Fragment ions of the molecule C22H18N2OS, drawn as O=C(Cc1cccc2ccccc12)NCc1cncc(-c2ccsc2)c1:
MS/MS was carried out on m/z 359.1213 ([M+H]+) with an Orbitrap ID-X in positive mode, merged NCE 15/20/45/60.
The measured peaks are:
+++ >30%:
174.0370 / 359.1204
++ 5-30%:
141.0695 / 147.0260 / 173.0292 / 175.0448 / 191.0635
+ <5%:
130.0647
